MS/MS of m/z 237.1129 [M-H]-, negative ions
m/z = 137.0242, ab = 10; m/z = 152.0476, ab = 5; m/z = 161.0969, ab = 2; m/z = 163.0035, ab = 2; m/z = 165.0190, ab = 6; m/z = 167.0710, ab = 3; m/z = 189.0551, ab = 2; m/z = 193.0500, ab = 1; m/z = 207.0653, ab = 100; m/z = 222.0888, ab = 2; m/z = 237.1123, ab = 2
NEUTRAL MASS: 238.1205
CANDIDATE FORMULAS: C13H18O4 (-1.4 ppm), C6H18N6O2S (-4.3 ppm), C14H19FS (+4.3 ppm); 6 CHNOPSFCl formulas within 5 ppm
FORMULA: C13H18O4
PRECURSOR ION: C13H17O4-
CLASS: Carbonyl compounds
NP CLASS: Polyketides; Phloroglucinols
GROUPS: ketone; phenol; methoxy; benzene ring
SMILES: CCCC(=O)c1c(OC)cc(O)c(CC)c1O
NAME: Deoxyphomalone
REPORTED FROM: Leptosphaeria etheridgei
INSTRUMENT: Orbitrap ID-X
COLLISION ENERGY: NCE 45%
